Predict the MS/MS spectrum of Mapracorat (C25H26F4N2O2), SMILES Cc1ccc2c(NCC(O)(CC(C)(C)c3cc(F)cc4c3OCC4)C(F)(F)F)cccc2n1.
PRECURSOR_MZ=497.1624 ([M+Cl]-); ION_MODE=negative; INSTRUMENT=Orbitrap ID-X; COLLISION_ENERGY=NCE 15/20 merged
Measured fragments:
Abundant:
497.1616	308.9724	361.0909	173.0716
Less abundant:
450.9863	161.0330	391.1815	429.0778	264.9833
